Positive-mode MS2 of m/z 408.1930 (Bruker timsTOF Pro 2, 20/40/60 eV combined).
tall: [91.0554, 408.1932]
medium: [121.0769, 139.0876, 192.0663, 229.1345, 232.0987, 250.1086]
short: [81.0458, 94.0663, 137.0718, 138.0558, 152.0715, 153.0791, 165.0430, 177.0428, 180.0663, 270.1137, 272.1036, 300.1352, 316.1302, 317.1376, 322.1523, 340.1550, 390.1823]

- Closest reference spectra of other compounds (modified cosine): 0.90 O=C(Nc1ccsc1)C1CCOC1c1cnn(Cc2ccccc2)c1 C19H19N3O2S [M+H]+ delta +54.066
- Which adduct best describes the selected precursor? [M+H]+
- Neutral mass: 407.1845
- Which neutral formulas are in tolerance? C23H25N3O4 (+3.0 ppm), C10H27F2N9O4S (-4.3 ppm), C21H25N7S (-8.6 ppm); 106 CHNOPSFCl formulas within 10 ppm
- Deduce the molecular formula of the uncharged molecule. C23H25N3O4
- Major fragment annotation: 390.1823 C23H24N3O3+; 250.1086 C13H16NO4+; 232.0987 C13H14NO3+; 229.1345 C14H17N2O+; 192.0663 C10H10NO3+; 139.0876 C7H11N2O+; 121.0769 C7H9N2+; 91.0554 C7H7+
- Observed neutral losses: H2O (water) to 390.1823
- Do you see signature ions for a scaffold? 91.0554 = benzyl/tropylium
- Structural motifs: amide; methoxy; benzene ring; pyrazole
- Give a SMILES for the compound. COc1ccc(NC(=O)C2CCOC2c2cnn(Cc3ccccc3)c2)cc1OC
